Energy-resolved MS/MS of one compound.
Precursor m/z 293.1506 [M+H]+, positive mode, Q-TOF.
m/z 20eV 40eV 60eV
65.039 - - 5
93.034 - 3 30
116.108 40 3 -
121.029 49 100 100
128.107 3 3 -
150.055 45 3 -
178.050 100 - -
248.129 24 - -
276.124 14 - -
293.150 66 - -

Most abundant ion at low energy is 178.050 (C9H8NO3+); at high energy it is 121.029 (C7H5O2+).
Question: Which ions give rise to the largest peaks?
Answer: 276.124 C15H18NO4+, 248.129 C14H18NO3+, 178.050 C9H8NO3+, 150.055 C8H8NO2+, 121.029 C7H5O2+, 116.108 C6H14NO+, 93.034 C6H5O+
Question: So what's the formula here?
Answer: C15H20N2O4
Question: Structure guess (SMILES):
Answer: CC1COCCN(C(=O)c2ccccc2OCC(N)=O)C1
Question: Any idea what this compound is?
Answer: 2-[2-(6-methyl-1,4-oxazepane-4-carbonyl)phenoxy]acetamide
